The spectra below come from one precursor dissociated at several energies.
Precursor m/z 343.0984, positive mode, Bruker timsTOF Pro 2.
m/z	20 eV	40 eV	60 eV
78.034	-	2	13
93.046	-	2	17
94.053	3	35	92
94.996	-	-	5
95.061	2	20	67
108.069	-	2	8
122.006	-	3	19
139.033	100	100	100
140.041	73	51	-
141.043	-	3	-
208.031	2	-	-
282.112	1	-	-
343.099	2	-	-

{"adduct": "[M+H]+", "fragments": "140.041 C6H8N2S+, 139.033 C6H7N2S+, 122.006 C6H4NS+, 95.061 C5H7N2+, 94.053 C5H6N2+, 93.046 C5H5N2+, 78.034 C5H4N+", "formula": "C15H14N6O2S", "smiles": "Nc1cc(CSc2nnnn2-c2ccc3c(c2)OCCO3)ccn1"}
